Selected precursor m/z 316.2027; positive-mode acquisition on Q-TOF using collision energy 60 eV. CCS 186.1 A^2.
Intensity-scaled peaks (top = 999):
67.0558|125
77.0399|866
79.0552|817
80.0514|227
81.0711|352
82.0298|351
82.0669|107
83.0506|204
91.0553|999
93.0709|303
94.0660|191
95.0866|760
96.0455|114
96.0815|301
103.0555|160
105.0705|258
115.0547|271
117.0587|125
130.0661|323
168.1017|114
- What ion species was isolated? [M+H]+
- So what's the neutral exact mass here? 315.1947
- Which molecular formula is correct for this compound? C18H25N3O2
- Any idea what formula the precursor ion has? C18H26N3O2+
- Do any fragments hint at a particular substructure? 91.0553 = benzyl/tropylium, 77.0399 = phenyl
- Structure, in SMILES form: NC1c2ccccc2CC1NC(=O)N1CC(C2CCOCC2)C1
